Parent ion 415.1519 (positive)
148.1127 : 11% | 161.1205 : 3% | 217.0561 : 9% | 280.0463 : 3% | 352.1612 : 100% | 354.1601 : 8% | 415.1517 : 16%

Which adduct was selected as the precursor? [M+H]+. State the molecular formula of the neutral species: C22H26N2O2S2. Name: N-{2-[ethyl(2-methylphenyl)amino]ethyl}-3-(methanesulfinylmethyl)-1-benzothiophene-2-carboxamide. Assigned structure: CCN(CCNC(=O)c1sc2ccccc2c1CS(C)=O)c1ccccc1C. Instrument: Bruker timsTOF Pro 2. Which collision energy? 20 eV. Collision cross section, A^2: 195.5.
